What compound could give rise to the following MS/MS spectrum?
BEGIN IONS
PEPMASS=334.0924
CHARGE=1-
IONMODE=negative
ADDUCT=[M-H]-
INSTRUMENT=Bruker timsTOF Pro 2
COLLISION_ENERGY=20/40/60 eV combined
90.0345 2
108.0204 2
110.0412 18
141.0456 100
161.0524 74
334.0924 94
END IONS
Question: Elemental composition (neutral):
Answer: C15H12F3N5O
Question: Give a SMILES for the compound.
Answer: O=C(Nc1cnn(CC(F)F)c1)c1ccn(-c2ccccc2F)n1
